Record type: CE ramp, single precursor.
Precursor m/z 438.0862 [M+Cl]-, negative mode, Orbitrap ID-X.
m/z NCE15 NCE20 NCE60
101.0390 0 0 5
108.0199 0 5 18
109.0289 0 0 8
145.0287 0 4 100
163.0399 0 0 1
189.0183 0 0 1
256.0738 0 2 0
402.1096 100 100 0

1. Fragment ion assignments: 402.1096 C22H16N3O5-; 108.0199 C4H2N3O-
2. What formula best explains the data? C22H17N3O5
3. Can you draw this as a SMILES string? O=C(Nc1cnn(CC2COc3ccccc3O2)c1)c1cc(=O)c2ccccc2o1
